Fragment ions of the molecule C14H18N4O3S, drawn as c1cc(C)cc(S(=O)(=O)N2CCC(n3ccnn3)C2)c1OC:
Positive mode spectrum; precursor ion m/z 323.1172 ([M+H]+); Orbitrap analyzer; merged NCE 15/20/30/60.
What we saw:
68.0493 115
77.0382 81
81.0445 125
91.0539 999
93.0697 292
95.0488 271
105.0444 102
109.0645 279
110.0837 270
119.0601 199
125.0708 65
137.0596 158
185.0267 380
203.0374 446
254.0845 100
323.1172 917
